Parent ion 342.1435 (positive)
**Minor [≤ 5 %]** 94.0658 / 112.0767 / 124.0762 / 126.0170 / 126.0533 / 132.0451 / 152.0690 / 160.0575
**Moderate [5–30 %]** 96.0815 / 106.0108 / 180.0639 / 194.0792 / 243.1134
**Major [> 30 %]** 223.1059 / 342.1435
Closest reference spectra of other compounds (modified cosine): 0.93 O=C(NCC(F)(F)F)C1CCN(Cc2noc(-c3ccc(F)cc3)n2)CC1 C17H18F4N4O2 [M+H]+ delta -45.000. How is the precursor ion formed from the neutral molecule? [M+H]+. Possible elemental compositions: C19H20FN3S (+0.1 ppm), C16H18F3N3O2 (+3.3 ppm), C18H25ClFNS (-5.3 ppm); 56 CHNOPSFCl formulas within 10 ppm. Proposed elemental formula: C16H18F3N3O2. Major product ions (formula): 243.1134 C14H15N2O2+, 223.1059 C9H14F3N2O+, 194.0792 C8H11F3NO+, 180.0639 C7H9F3NO+, 126.0170 C3H3F3NO+, 106.0108 C3H2F2NO+, 96.0815 C6H10N+. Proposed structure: O=C(NCC(F)(F)F)C1CCN(Cc2nc3ccccc3o2)CC1. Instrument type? Bruker timsTOF Pro 2. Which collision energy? stepped 20/40/60 eV. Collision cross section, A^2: 177.9.
